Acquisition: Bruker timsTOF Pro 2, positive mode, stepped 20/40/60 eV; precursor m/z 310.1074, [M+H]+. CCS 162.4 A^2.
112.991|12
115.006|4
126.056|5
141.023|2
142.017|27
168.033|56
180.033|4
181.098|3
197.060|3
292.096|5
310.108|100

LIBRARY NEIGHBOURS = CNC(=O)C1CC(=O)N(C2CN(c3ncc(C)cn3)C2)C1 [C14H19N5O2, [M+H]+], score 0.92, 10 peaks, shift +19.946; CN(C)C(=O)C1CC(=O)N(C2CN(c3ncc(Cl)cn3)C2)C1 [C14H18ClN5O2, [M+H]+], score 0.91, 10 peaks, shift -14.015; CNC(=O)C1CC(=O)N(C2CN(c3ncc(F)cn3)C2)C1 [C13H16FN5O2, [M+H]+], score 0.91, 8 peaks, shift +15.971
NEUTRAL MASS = 309.0993
FORMULA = C13H16ClN5O2
FRAGMENTS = 292.096 C13H15ClN5O+; 180.033 C8H7ClN3+; 168.033 C7H7ClN3+; 142.017 C5H5ClN3+; 126.056 C6H8NO2+; 115.006 C4H4ClN2+; 112.991 C4H2ClN2+
SMILES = CNC(=O)C1CC(=O)N(C2CN(c3ncc(Cl)cn3)C2)C1
